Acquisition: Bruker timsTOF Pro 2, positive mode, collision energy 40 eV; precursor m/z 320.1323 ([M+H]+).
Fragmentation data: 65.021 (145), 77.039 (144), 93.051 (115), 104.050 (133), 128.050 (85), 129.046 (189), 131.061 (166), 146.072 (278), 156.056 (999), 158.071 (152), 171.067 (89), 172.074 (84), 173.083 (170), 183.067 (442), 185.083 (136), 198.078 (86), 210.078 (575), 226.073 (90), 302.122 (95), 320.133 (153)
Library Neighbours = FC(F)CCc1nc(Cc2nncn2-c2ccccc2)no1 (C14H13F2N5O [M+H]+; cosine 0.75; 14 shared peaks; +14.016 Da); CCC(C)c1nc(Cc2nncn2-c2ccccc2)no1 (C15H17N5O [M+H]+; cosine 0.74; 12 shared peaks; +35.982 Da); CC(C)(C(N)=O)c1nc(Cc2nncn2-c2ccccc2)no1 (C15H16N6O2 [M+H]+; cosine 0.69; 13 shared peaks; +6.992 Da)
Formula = C15H15F2N5O
Fragments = 210.078 C8H9FN5O+; 156.056 C9H6N3+; 146.072 C8H8N3+
Name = 5-(1,1-difluoro-2-methylpropan-2-yl)-3-[(4-phenyl-4H-1,2,4-triazol-3-yl)methyl]-1,2,4-oxadiazole
Smiles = CC(C)(c1nc(Cc2nncn2-c2ccccc2)no1)C(F)F
